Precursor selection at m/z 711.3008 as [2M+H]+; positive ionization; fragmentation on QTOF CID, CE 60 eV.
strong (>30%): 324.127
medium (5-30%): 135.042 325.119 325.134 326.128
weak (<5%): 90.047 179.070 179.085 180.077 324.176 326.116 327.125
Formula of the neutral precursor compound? C17H25NO5S. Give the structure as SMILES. C1CCCC(CS(=O)(=O)NCc2ccc(OC)c(C(=O)OC)c2)C1.
